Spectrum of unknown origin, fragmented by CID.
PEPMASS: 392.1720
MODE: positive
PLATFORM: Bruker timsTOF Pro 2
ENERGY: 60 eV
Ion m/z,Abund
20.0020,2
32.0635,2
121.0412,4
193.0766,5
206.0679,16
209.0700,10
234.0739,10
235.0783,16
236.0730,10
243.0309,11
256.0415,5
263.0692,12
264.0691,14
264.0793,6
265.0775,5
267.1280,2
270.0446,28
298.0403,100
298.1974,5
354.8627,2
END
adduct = [M+H]+
formula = C21H21N5O3
groups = amide; methoxy; benzene ring
smiles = COc1ccc(-n2nnc(C(=O)N3Cc4ccccc4CC3C(N)=O)c2C)cc1
